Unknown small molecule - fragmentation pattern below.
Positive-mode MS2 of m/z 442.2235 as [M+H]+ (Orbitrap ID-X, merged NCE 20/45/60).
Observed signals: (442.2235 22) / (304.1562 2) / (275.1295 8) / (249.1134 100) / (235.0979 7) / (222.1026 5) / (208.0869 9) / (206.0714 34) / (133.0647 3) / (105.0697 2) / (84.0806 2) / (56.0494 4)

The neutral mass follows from [M+H]+ as 442.2235 - 1.0073 = 441.2162 Da.
Accurate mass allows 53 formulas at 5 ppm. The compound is C26H27N5O2 (-0.6 ppm, 16 rings plus double bonds).
Taking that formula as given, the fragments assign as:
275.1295 C17H15N4+, loss of C9H13NO2
249.1134 C15H13N4+, loss of C11H15NO2
235.0979 C14H11N4+, loss of C12H17NO2
208.0869 C13H10N3+, loss of C13H18N2O2
206.0714 C13H8N3+, loss of C13H20N2O2
56.0494 C3H6N+, loss of C23H22N4O2
Proposed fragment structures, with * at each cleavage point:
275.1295 *CCN(CC*)c1nc(-c2cccnc2)nc2ccccc12
208.0869 *c1nc(-c2cccnc2)nc2ccccc12
206.0714 *c1nc(-c2cccnc2)nc2ccccc12
The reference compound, OC(COc1ccccc1)CN1CCN(c2nc(-c3cccnc3)nc3ccccc23)CC1, has the formula C26H27N5O2.
